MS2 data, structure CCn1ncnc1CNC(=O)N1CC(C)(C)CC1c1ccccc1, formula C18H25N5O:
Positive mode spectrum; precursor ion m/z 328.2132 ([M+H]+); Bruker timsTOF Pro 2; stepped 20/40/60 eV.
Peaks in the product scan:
Mz = np.array([82.0406, 91.0549, 110.0717, 117.0704, 153.0776, 159.1173, 176.1439, 328.2139])
relInt = np.array([14, 34, 37, 49, 55, 29, 100, 13])
ion = ["C3H4N3+", "C7H7+", "C5H8N3+", "C9H9+", "C6H9N4O+", "C12H15+", "C12H18N+", "C18H26N5O+"]
